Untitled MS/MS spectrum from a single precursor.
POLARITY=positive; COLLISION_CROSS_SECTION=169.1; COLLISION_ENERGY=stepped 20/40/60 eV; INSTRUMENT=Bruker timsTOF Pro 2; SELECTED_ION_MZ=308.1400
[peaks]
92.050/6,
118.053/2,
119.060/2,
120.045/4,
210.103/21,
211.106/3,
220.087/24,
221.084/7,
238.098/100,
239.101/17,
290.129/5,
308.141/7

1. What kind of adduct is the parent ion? [M+H]+
2. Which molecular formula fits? C18H17N3O2
3. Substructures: amide; benzene ring
4. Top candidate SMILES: CC(C)C(=O)Nc1ccccc1-c1nc2ccccc2[nH]c1=O
